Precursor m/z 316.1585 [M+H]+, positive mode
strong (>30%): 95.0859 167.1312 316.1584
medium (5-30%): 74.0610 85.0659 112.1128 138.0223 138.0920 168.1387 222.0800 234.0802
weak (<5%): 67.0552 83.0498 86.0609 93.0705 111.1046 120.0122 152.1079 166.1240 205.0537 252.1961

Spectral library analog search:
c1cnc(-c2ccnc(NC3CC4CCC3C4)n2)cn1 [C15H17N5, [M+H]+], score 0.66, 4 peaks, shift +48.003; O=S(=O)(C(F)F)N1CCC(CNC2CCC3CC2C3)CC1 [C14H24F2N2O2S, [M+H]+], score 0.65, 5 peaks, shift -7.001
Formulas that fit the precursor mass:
C15H25NO4S (+2.5 ppm), C10H26ClN5O2S (+5.2 ppm), C14H28Cl2FNO (-6.3 ppm); 31 CHNOPSFCl formulas within 10 ppm
Molecular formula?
C15H25NO4S
Assign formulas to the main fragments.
222.0800 C8H16NO4S+; 168.1387 C10H18NO+; 167.1312 C10H17NO+; 112.1128 C7H14N+; 95.0859 C7H11+
Which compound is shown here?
N-({[1,1'-bi(cyclopropane)]-1-yl}methyl)-2-(oxane-4-sulfonyl)propanamide
Structure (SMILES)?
CC(C(=O)NCC1(C2CC2)CC1)S(=O)(=O)C1CCOCC1
Instrument:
Bruker timsTOF Pro 2
Which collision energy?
20 eV
Collision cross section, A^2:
172.2
